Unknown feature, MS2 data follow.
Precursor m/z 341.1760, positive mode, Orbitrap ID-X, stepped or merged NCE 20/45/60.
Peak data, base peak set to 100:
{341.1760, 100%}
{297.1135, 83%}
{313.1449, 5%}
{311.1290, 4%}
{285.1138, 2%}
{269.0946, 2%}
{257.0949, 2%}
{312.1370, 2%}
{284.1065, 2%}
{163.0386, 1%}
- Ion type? [M+H]+
- What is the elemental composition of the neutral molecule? C22H20N4
- Functional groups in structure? nitrile, benzene ring, pyridine, imidazole
- Elucidated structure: CCN(CC)c1cc(-c2ccccc2)c(C#N)c2nc3ccccc3n12
